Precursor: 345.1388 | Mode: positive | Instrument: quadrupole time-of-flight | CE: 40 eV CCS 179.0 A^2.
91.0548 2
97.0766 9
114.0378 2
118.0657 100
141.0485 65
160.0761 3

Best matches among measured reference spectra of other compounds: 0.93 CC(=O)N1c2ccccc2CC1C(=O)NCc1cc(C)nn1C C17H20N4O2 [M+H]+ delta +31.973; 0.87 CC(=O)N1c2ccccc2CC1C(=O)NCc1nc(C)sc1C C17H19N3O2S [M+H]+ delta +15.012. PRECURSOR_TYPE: [M+H]+. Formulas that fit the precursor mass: C17H20N4O2S (+2.4 ppm), C16H25ClN2O2S (-2.9 ppm), C14H30ClO3PS (-7.7 ppm); 72 CHNOPSFCl formulas within 10 ppm. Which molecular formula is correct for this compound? C17H20N4O2S. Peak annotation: 141.0485 C6H9N2S+, 118.0657 C8H8N+, 97.0766 C5H9N2+. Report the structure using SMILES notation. CC(=O)N1c2ccccc2CC1C(=O)NCc1csc(N(C)C)n1.
